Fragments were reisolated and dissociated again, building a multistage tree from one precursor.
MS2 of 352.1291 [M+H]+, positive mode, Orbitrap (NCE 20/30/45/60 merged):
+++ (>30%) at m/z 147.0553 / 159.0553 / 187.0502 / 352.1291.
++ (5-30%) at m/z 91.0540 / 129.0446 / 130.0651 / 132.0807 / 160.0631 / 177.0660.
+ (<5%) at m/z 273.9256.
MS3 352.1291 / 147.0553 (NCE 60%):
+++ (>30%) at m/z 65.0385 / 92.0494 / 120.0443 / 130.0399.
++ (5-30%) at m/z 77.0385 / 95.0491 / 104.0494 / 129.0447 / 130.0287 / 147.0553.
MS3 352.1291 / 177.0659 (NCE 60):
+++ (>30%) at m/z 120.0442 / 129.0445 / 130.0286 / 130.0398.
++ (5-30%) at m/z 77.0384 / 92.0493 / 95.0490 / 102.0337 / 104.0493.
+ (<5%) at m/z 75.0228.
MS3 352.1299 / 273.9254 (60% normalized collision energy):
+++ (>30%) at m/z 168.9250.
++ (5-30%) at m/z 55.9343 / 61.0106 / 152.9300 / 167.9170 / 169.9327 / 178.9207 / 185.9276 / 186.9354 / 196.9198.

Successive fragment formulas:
C19H18N3O4+, minus C11H11NO3 gives C8H7N2O+
- Which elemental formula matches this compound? C19H17N3O4
- Name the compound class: Carboxylic acids and derivatives / Amino acids, peptides, and analogues
- Structure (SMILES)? O=C(Cn1cnc2ccccc2c1=O)NC(Cc1ccccc1)C(=O)O
